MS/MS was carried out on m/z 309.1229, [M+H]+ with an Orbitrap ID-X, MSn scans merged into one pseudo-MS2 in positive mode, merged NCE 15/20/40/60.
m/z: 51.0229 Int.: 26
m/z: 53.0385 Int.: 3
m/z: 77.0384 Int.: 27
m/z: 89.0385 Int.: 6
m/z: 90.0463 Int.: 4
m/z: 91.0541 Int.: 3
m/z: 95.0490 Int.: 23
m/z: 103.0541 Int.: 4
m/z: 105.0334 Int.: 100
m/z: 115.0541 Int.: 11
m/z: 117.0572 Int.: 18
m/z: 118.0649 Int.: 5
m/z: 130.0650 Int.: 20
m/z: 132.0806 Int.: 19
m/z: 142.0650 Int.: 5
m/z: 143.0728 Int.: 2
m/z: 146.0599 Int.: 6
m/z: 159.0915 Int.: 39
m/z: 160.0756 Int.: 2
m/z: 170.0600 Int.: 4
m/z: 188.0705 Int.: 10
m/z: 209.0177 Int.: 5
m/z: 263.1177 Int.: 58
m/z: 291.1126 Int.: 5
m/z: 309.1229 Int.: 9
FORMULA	C18H16N2O3
FRAGMENTS	263.1177 C17H15N2O+, 159.0915 C10H11N2+, 130.0650 C9H8N+, 105.0334 C7H5O+, 77.0384 C6H5+
NEUTRAL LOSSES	CH2O2 (formic acid (or H2O + CO)) to 263.1177
RDBE	12
CLASS	Benzenoids / Benzene and substituted derivatives
SMILES	O=C(NC(Cc1c[nH]c2ccccc12)C(=O)O)c1ccccc1
NAME	N-benzoyltryptophan
